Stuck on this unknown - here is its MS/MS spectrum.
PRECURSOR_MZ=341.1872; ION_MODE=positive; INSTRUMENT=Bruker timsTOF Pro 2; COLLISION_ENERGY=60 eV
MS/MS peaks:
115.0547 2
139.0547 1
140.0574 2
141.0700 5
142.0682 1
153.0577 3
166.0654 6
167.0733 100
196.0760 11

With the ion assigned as [M+H]+, the free molecule has mass 341.1872 - 1.0073 = 340.1799.
Mass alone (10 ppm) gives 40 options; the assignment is C20H24N2O3, error +3.6 ppm, RDBE 10.
The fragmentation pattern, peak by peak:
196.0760 C13H10NO+, loss of C7H15NO2
167.0733 C12H9N+, loss of C8H16NO3
166.0654 C12H8N+, loss of C8H17NO3
153.0577 C11H7N+, loss of C9H18NO3
Q: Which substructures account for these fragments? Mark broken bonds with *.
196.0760 *C(=O)c1cccc(-c2ccccn2)c1C
167.0733 *c1cccc(-c2ccccn2)c1C
166.0654 *c1cccc(-c2ccccn2)c1C
153.0577 *c1cccc(-c2ccccn2)c1*
The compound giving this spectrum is 2-{3-[(2S,4R)-4-methoxy-2-(methoxymethyl)pyrrolidine-1-carbonyl]-2-methylphenyl}pyridine, C20H24N2O3, SMILES COCC1CC(OC)CN1C(=O)c1cccc(-c2ccccn2)c1C.
